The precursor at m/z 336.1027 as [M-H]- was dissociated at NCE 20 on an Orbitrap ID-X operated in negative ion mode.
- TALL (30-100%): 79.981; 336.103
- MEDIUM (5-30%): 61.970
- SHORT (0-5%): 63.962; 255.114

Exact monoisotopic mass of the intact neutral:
337.1096
Candidate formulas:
C15H25ClFNS2 (-0.4 ppm), C15H19N3O4S (+1.0 ppm), C14H17FN5O2P (-1.2 ppm), C16H12FN7O (+3.7 ppm), C10H19F4N3O3S (+4.9 ppm); 37 CHNOPSFCl formulas within 5 ppm
Identify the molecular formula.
C15H19N3O4S
Substructures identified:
amide, sulfonamide, benzene ring, pyrrolidine
Suggested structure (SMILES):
NS(=O)(=O)C1CCN(C(=O)c2ccc(C(=O)NC3CC3)cc2)C1
Any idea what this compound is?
N-cyclopropyl-4-(3-sulfamoylpyrrolidine-1-carbonyl)benzamide
